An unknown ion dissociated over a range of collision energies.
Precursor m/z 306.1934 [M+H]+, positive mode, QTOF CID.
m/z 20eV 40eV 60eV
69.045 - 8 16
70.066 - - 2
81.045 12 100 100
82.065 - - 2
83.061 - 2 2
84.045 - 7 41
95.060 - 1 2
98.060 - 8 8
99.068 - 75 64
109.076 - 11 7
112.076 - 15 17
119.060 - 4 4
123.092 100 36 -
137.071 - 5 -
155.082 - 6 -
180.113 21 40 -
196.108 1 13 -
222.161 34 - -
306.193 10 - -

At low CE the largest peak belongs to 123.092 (C7H11N2+); by high CE, 81.045 (C4H5N2+) is largest.
FORMULA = C15H23N5O2
SMILES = Cc1noc(C2C(C)OCCN2Cc2ccnn2C(C)C)n1
